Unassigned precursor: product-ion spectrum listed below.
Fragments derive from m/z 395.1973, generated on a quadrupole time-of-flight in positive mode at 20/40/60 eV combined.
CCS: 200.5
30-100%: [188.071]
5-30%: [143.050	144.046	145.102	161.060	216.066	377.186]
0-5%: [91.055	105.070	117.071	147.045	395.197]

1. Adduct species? [M+H]+
2. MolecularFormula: C23H26N2O4
3. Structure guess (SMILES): Cc1ccc2c(c1)C(=O)N(C(C)C(=O)NCC(CC(C)O)c1ccccc1)C2=O
